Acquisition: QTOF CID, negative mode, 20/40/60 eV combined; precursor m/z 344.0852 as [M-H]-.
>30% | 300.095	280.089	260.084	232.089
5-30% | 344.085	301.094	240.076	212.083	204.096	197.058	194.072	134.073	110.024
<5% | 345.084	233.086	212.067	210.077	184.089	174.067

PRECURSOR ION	C14H13F3N3O4-
NEUTRAL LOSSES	CO2 (carbon dioxide) to 300.095
FORMULA	C14H14F3N3O4
SMILES	c1(C)c(C(NC(=O)c2cc(C(=O)O)co2)C(F)(F)F)c(C)nn1C
NAME	5-{[2,2,2-trifluoro-1-(1,3,5-trimethyl-1H-pyrazol-4-yl)ethyl]carbamoyl}furan-3-carboxylic acid
